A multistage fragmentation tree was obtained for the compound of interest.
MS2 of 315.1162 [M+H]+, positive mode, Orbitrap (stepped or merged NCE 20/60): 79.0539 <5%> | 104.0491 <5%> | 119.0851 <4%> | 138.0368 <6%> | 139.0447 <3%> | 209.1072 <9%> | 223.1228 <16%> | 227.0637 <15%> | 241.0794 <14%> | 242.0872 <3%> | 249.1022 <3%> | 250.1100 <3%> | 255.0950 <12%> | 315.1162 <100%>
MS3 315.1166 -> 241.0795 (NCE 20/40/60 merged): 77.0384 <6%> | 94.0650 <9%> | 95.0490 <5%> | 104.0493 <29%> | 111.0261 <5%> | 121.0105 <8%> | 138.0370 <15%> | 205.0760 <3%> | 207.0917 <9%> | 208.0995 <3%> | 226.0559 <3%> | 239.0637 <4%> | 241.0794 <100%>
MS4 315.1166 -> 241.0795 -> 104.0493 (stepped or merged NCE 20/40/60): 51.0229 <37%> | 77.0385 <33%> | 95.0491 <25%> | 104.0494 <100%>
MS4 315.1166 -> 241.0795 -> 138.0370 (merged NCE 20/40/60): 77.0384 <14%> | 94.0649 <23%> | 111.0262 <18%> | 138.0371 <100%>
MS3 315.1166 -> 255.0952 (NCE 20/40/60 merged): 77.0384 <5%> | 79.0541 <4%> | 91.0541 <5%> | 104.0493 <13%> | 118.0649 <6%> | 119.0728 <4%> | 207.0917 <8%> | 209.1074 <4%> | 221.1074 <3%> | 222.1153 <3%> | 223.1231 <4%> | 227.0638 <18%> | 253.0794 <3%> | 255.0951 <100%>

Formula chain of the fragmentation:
C17H19N2O2S+ -(C3H6O2)-> C14H13N2S+
C17H19N2O2S+ -(C2H4O2)-> C15H15N2S+
{"formula": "C17H18N2O2S", "smiles": "COC(=O)CSc1nc(-c2ccccc2)nc2c1CCCC2"}
